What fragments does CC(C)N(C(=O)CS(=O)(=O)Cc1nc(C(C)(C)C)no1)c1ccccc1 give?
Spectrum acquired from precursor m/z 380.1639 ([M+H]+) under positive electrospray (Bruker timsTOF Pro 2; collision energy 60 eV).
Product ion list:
+++ [> 30 %]:
94.0657 [C6H8N+]	106.0659 [C7H8N+]	134.0611 [C8H8NO+]
++ [5–30 %]:
77.0390 [C6H5+]	117.0579 [C8H7N+]	93.0585 [C6H7N+]	120.0450 [C7H6NO+]	79.0548 [C6H7+]	120.0823 [C8H10N+]	116.0502 [C8H6N+]	91.0545	162.0921 [C10H12NO+]	92.0504 [C6H6N+]	104.9647 [C2HO3S+]	68.9974	130.0670	92.0624
+ [≤ 5 %]:
83.0133	140.0955 [C7H12N2O+]	133.0538 [C8H7NO+]
